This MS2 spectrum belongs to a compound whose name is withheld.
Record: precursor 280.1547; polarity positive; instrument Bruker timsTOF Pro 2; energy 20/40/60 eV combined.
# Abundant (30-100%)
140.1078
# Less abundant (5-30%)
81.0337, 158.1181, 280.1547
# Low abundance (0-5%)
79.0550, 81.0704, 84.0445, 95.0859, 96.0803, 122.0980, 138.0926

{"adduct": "[M+H]+", "formula": "C15H21NO4", "smiles": "O=C(O)CCC1CCCCN1C(=O)CCc1ccco1"}
